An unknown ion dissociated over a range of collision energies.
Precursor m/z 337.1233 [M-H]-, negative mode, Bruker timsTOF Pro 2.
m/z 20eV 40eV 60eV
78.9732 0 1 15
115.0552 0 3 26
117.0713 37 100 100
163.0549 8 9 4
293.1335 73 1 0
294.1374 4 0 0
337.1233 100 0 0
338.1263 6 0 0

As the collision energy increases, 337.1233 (C16H21N2O4S-) gives way to 117.0713 (C9H9-) as the dominant ion.
Interpreted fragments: 293.1335 C15H21N2O2S-, 117.0713 C9H9-, 115.0552 C9H7-, 78.9732 HNO2S-
Composition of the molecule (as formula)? C16H22N2O4S
2D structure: CC1CCN(S(=O)(=O)N2CC(C(=O)O)C(c3ccccc3)C2)C1
